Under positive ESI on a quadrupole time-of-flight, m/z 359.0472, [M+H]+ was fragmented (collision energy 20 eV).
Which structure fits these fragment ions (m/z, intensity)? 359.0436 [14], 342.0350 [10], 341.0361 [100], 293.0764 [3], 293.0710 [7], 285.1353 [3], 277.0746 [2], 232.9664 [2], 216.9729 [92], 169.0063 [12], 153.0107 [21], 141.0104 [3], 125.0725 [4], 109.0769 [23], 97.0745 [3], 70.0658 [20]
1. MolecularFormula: C14H15ClN2O5S
2. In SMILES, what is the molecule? Cc1c(C(=O)O)cc(Cl)cc1S(=O)(=O)N1CC(=O)N(C2CC2)C1
3. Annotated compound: 5-chloro-3-[(3-cyclopropyl-4-oxoimidazolidin-1-yl)sulfonyl]-2-methylbenzoic acid
